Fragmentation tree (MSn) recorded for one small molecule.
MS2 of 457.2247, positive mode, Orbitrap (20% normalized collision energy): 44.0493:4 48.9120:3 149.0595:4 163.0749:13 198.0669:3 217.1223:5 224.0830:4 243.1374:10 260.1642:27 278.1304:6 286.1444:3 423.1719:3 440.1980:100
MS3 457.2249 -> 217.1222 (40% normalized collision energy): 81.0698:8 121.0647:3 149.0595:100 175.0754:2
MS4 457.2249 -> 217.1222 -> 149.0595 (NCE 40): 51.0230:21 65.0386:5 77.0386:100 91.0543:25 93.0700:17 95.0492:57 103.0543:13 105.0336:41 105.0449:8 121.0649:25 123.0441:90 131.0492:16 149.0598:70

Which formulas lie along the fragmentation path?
C24H30FN4O4+ -(C10H13FN4O2)-> C14H17O2+ -(C5H8)-> C9H9O2+
adduct: [M+NH4]+
formula: C24H26FN3O4
smiles: CC1c2cc3c(cc2C2(CCCC2)CN1C(=O)Nc1ccc(F)c(C(N)=O)c1)OCCO3
